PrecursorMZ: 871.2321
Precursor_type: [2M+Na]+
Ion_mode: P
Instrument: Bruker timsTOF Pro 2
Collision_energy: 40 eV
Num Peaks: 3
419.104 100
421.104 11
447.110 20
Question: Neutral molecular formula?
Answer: C21H20N4O4S
